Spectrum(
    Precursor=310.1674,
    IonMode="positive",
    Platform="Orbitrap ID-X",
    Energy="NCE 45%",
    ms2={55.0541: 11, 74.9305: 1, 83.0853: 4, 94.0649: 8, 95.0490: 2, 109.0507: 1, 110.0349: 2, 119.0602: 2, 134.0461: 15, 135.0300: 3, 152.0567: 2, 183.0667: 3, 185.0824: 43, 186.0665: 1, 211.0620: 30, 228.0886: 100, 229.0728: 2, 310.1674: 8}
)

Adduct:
[M+H]+
What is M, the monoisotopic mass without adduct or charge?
309.1590
Label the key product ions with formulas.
228.0886 C11H10N5O+; 211.0620 C11H7N4O+; 185.0824 C10H9N4+; 134.0461 C5H4N5+; 55.0541 C4H7+
What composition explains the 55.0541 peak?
C4H7+
What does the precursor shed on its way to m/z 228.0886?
C6H10
Candidate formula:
C17H19N5O
Which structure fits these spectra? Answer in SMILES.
c1ccc(Oc2nc(NC3CCCCC3)c3[nH]cnc3n2)cc1
